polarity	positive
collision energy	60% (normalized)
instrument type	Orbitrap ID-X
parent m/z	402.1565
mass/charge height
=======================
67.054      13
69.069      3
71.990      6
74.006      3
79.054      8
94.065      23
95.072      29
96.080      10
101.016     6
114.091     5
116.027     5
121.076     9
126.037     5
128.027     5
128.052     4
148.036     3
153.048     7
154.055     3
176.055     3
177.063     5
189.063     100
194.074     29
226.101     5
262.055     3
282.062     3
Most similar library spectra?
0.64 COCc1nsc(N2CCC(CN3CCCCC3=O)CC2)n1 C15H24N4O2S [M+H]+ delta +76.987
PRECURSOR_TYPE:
[M+H]+
Formula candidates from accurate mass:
C17H22F3N5OS (-1.2 ppm), C11H22ClF2N9O3 (-2.5 ppm), C13H25ClF5N3O3 (-3.1 ppm), C13H25ClFN5O6 (+3.7 ppm); 59 CHNOPSFCl formulas within 5 ppm
What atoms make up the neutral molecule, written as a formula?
C17H22F3N5OS
Formula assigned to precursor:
C17H23F3N5OS+
Assign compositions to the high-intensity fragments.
194.074 C9H12N3S+, 189.063 C8H8F3N2+, 96.080 C6H10N+, 94.065 C6H8N+, 67.054 C5H7+
Structural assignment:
N1(c2nc(COC)ns2)CCC(CN(C)c2cc(C(F)(F)F)ccn2)CC1
